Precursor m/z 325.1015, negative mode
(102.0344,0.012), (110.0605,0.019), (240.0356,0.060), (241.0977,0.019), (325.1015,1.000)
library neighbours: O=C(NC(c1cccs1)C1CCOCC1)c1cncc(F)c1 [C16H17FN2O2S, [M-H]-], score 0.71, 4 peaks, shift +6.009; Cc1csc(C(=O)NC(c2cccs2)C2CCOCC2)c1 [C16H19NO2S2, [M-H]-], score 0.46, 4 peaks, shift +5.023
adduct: [M-H]-
neutral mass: 326.1089
candidate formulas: C18H18N2O2S (-0.4 ppm), C8H16F2N8O2S (+0.9 ppm), C15H22ClF3S (+1.5 ppm); 32 CHNOPSFCl formulas within 5 ppm
formula: C18H18N2O2S
fragments: 240.0356 C13H8N2OS-
smiles: N#Cc1cccc(C(=O)NC(c2cccs2)C2CCOCC2)c1
instrument: Orbitrap ID-X
collision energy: 20% (normalized)
